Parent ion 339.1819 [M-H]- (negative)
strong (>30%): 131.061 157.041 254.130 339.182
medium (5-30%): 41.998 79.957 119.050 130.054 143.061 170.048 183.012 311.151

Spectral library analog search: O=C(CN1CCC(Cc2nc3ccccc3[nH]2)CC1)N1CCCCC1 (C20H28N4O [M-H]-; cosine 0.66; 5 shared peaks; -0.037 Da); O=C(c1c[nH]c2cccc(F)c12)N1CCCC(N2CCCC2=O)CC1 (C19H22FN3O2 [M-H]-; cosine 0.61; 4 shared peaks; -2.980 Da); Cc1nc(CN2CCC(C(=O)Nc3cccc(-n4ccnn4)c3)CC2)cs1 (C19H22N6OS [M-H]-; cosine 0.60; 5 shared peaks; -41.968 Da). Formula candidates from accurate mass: C19H24N4O2 (-2.2 ppm), C12H21FN10O (+2.3 ppm), C12H29FN6S2 (+3.7 ppm), C14H27F3N4S (-4.9 ppm); 20 CHNOPSFCl formulas within 5 ppm. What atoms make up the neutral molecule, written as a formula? C19H24N4O2. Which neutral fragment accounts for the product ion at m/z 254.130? C4H7NO. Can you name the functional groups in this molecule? amide, tertiary amine, benzene ring, indole, piperidine. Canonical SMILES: CNC(=O)c1cc2cc(NC(=O)C3CCN(C4CC4)CC3)ccc2[nH]1. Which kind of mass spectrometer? Orbitrap ID-X, MSn scans merged into one pseudo-MS2. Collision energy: merged NCE 20/40/45/60.
